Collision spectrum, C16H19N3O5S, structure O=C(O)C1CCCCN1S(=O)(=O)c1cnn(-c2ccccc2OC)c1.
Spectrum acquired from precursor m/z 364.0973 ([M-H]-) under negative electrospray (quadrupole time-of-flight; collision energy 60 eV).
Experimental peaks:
   mass/charge           Int.
      107.0382            999
      118.0306             75
      131.0386            123
      132.0451             63
      146.0610             24
      156.0324             42
      158.0487            387
      173.0727            253
